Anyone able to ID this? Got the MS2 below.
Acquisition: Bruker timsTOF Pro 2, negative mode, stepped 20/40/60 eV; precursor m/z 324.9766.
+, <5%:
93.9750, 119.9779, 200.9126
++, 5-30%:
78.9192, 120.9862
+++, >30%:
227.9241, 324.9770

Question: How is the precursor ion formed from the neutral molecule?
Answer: [M-H]-
Question: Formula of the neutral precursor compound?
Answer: C11H11BrN4OS
Question: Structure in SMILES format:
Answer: CN1CC(Nc2ncnc3cc(Br)sc23)CC1=O
